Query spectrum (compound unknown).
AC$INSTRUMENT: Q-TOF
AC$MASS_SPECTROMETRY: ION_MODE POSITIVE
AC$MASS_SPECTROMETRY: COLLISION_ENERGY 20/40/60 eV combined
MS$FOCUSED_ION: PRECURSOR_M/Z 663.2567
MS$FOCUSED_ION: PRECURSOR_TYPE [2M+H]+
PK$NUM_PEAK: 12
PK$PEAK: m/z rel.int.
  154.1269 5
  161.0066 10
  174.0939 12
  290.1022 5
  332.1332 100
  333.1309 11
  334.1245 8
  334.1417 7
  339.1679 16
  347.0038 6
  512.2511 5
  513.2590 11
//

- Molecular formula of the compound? C18H21NO3S
- How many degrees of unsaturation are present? 9
- Which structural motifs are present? amide; benzene ring; thiophene
- SMILES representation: O=C(c1cc2ccccc2s1)N1CCOCC2(CCOCC2)C1
